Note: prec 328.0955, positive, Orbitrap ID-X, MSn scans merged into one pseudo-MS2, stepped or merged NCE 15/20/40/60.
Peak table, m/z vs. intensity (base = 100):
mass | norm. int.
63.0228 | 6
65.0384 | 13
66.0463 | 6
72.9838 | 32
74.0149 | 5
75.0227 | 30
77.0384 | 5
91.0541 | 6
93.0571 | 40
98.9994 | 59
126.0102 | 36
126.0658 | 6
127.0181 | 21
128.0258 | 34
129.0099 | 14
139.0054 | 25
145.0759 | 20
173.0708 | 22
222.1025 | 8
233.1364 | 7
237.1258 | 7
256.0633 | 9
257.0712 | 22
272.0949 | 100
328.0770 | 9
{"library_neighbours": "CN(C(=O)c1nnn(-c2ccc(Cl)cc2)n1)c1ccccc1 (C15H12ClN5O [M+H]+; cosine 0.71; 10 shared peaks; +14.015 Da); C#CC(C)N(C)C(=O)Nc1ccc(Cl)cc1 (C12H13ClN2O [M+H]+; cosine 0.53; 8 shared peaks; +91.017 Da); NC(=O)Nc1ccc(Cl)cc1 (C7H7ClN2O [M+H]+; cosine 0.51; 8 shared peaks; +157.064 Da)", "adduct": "[M+H]+", "formula": "C16H14ClN5O", "diagnostic_ions": "77.0384 = phenyl", "smiles": "Cc1cccc(NC(=O)c2nnn(-c3ccc(Cl)cc3)n2)c1C"}
